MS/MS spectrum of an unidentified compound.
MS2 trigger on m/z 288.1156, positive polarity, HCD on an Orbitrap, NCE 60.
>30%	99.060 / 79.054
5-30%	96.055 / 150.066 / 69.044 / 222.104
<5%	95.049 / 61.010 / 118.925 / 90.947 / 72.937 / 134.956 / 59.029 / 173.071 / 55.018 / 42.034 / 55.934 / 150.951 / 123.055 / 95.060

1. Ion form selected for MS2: [M+H]+
2. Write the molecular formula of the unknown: C12H15F2N3O3
3. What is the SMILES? O=C(O)Cn1cc(NC(=O)C2CCC(F)(F)CC2)cn1
